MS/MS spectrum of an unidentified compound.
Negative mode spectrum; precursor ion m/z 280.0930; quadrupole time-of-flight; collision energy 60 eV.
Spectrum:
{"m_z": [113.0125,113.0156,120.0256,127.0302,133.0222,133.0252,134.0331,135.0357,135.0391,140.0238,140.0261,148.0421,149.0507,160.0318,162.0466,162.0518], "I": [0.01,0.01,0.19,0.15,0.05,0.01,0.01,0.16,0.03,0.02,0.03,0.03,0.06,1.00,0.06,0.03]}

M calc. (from [M-H]-): 280.0930 + 1.0073 = 281.1003 Da
Candidates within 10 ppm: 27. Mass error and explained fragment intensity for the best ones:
C13H16FN3OS +1.7 ppm, 100%
C15H17ClFNO +7.1 ppm, 94%
C14H17FNO2P +7.8 ppm, 95%
C13H13F2N3O2 +9.6 ppm, 97%
Formula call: C13H16FN3OS | +1.7 ppm | RDBE 7
Observed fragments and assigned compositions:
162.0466 C8H5FN3-, loss of C5H10OS
160.0318 C8H3FN3-, loss of C5H12OS
149.0507 C8H6FN2-, loss of C5H9NOS
127.0302 C8H3N2-, loss of C5H12FNOS
Correct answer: CSCC(C)(O)CNc1ncnc2ccc(F)cc12 with formula C13H16FN3OS
Because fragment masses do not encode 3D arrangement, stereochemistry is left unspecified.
